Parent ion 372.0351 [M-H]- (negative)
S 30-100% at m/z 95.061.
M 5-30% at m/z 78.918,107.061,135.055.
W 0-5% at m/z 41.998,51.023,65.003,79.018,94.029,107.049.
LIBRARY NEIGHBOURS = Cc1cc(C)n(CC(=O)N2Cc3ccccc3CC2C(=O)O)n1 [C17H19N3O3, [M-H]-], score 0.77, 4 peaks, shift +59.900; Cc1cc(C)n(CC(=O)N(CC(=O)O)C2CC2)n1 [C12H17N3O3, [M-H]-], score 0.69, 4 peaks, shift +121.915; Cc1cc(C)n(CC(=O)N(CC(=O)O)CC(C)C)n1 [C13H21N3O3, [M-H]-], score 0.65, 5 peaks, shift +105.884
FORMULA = C17H16BrN3O2
SMILES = Cc1cc(C)n(Cc2ccc(C(=O)Nc3cccc(Br)c3)o2)n1
INSTRUMENT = Orbitrap ID-X
COLLISION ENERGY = 60% (normalized)
